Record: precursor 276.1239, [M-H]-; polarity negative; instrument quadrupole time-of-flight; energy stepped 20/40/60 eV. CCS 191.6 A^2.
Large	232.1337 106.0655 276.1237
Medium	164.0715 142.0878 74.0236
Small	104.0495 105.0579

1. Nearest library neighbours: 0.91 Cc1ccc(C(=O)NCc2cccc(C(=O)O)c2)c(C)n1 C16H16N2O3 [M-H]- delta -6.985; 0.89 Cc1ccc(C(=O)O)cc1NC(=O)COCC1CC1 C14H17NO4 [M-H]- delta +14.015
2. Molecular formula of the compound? C15H19NO4
3. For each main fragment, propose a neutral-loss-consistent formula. 232.1337 C14H18NO2-; 164.0715 C9H10NO2-; 142.0878 C7H12NO2-; 106.0655 C7H8N-; 74.0236 C2H4NO2-
4. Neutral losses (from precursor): CO2 (carbon dioxide) to 232.1337
5. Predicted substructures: carboxylic acid, amide, benzene ring
6. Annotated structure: Cc1ccc(NC(=O)COC2CCCC2)cc1C(=O)O
7. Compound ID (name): 5-[2-(cyclopentyloxy)acetamido]-2-methylbenzoic acid
